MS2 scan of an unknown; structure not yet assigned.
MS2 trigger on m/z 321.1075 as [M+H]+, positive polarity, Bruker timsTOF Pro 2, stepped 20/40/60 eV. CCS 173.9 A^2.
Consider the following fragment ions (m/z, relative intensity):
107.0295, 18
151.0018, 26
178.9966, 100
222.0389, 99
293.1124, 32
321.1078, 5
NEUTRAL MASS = 320.0995
FRAGMENTS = 293.1124 C15H18FN2OS+; 222.0389 C11H9FNOS+; 178.9966 C9H4FOS+; 151.0018 C8H4FS+
FORMULA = C16H17FN2O2S
RDBE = 9
GROUPS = amide; lactam; benzene ring; piperazine; thiophene; aryl fluoride
SMILES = CCCC1C(=O)NCCN1C(=O)c1cc2cc(F)ccc2s1
